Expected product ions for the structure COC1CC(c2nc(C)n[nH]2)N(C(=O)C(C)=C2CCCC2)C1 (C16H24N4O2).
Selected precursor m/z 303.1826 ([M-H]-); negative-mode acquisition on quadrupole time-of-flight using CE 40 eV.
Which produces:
<peaks>
productMz: 82.0404 | rel: 6;
productMz: 120.0551 | rel: 5;
productMz: 122.0720 | rel: 100;
productMz: 132.0567 | rel: 18;
productMz: 147.0692 | rel: 6;
productMz: 149.0829 | rel: 80;
productMz: 181.1094 | rel: 49;
productMz: 190.0833 | rel: 4
</peaks>
